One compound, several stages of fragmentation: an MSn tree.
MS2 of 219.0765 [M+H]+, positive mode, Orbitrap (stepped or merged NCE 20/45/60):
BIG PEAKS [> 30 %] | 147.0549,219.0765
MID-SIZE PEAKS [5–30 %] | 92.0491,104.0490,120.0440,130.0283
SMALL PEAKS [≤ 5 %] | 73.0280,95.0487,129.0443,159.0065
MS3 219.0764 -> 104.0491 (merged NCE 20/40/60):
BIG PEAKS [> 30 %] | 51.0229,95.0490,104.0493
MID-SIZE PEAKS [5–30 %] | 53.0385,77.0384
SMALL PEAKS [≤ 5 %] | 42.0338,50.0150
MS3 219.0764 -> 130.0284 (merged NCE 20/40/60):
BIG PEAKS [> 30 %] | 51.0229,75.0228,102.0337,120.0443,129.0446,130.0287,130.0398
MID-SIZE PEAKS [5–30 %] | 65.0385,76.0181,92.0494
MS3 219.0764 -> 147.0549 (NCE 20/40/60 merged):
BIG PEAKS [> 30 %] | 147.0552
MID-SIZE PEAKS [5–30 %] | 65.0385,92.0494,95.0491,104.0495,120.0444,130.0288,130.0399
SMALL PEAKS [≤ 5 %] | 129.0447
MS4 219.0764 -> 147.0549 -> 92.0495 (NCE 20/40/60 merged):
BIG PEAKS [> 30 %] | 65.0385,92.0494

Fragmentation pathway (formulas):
C11H11N2O3+ -(C3H7NO2)-> C8H4NO+
C11H11N2O3+ -(C3H4O2)-> C8H7N2O+ -(C2HNO)-> C6H6N+
Question: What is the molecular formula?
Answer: C11H10N2O3
Question: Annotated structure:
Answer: O=C(O)CCn1cnc2ccccc2c1=O
